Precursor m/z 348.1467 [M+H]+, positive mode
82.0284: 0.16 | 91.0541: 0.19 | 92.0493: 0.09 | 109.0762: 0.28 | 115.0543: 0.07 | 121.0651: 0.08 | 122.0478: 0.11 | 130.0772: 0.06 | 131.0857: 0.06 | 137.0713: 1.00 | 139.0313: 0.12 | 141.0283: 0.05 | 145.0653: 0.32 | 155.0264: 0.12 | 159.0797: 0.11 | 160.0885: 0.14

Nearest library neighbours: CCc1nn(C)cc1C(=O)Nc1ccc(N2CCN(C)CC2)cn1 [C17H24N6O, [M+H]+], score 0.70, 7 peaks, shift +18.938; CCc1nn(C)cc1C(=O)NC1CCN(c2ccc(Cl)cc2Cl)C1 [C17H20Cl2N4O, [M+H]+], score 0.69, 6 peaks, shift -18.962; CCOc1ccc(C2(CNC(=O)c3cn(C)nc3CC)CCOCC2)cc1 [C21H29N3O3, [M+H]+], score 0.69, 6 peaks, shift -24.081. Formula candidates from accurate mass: C18H22ClN3O2 (-1.8 ppm), C14H15F2N9 (-7.0 ppm), C8H23ClFN9OS (-7.1 ppm), C16H23F2NO3S (+7.9 ppm), C24H17N3 (-8.1 ppm); 63 CHNOPSFCl formulas within 10 ppm. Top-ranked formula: C18H22ClN3O2. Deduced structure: CCc1nn(C)cc1C(=O)N1CCC(c2cc(C)c(Cl)cc2O)C1. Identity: 5-chloro-2-[1-(3-ethyl-1-methyl-1H-pyrazole-4-carbonyl)pyrrolidin-3-yl]-4-methylphenol. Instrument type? Bruker timsTOF Pro 2. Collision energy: 60 eV. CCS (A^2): 187.5.
